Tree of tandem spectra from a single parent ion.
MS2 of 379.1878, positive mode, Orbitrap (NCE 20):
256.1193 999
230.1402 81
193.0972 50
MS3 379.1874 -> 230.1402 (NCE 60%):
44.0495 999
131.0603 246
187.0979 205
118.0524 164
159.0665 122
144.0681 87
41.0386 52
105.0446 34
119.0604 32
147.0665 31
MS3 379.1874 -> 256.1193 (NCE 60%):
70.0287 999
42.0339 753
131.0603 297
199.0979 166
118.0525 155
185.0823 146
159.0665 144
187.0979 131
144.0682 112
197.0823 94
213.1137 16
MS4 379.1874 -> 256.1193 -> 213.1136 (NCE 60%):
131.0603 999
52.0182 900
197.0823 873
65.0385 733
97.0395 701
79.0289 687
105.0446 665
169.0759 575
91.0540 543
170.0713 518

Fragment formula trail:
C20H23N6O2+ -(C8H7NO2)-> C12H16N5+
C20H23N6O2+ -(C7H9NO)-> C13H14N5O+ -(CHNO)-> C12H13N4+
1. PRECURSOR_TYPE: [M+H]+
2. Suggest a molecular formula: C20H22N6O2
3. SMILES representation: COc1ccccc1NC(=O)NCCn1nc(-c2cnccn2)cc1C1CC1
